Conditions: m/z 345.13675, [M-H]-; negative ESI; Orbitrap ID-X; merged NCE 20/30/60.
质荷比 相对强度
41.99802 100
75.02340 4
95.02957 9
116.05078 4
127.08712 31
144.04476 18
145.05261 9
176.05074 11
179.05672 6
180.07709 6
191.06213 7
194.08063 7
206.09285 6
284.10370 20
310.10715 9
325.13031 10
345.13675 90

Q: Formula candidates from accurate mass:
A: C17H19FN4O3 (-0.3 ppm), C13H24F2O8 (+0.3 ppm), C12H19F5N4O2 (+3.5 ppm), C13H28Cl2N2O4 (+4.1 ppm); 38 CHNOPSFCl formulas within 5 ppm
Q: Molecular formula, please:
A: C17H19FN4O3
Q: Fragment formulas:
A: 325.13031 C17H17N4O3-, 284.10370 C15H14N3O3-, 144.04476 C9H6NO-, 127.08712 C6H11N2O-, 41.99802 CNO-
Q: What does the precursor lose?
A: FH (hydrogen fluoride) to 325.13031
Q: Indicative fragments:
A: 41.99802 = cyanate
Q: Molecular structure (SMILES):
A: Cc1c(NC(=O)N2CC(=O)N(C)C(C)C2)noc1-c1ccccc1F
